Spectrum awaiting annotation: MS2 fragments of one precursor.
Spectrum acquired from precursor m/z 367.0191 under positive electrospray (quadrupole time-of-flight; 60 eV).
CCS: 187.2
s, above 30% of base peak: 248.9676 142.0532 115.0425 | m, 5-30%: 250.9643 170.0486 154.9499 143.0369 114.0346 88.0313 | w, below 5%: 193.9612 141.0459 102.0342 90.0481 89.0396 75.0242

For [M+H]+ the neutral molecule weighs 367.0191 - 1.0073 = 366.0118.
Allowing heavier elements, C17H11BrN4O fits at +0.5 ppm (RDBE 14).
The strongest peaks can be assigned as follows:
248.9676 C10H6BrN2O+, loss of C7H6N2
170.0486 C10H6N2O+, loss of C7H6BrN2
154.9499 C6H4Br+, loss of C11H8N4O
142.0532 C9H6N2+, loss of C8H6BrN2O
141.0459 C9H5N2+, loss of C8H7BrN2O
Candidate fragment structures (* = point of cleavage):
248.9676 *C(=O)c1ccn(-c2cccc(Br)c2)n1
170.0486 *C(=O)c1ccn(-c2cccc(*)c2)n1
154.9499 *c1cccc(Br)c1
142.0532 *c1cccc(-n2ccc(*)n2)c1
The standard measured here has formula C17H11BrN4O and structure c1(NC(=O)c2ccn(-c3cccc(Br)c3)n2)ccc(C#N)cc1.
